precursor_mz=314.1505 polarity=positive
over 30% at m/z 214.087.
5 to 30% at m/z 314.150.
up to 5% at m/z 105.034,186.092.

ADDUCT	[M+H]+
FORMULA	C17H19N3O3
SMILES	O=C1CN(C(=O)CCCc2ncc(-c3ccccc3)o2)CCN1
INSTRUMENT	Bruker timsTOF Pro 2
COLLISION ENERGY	20 eV
CCS	180.9
